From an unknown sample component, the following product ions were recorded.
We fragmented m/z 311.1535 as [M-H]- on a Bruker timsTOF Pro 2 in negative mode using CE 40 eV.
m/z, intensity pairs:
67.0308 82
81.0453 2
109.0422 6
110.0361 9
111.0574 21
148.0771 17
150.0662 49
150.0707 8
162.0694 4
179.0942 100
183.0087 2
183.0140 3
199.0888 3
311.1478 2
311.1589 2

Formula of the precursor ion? C17H19N4O2-. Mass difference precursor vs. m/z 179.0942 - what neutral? C9H8O. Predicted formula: C17H20N4O2. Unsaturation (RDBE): 10. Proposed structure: O=C(NC1CCN(C(=O)CCc2ccccc2)C1)c1cc[nH]n1.
